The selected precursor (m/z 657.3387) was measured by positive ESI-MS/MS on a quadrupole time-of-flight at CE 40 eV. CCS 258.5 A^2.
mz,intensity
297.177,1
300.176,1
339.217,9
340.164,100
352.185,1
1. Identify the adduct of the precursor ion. [2M+Na]+
2. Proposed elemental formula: C17H23N3O3
3. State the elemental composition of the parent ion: C34H46N6NaO6+
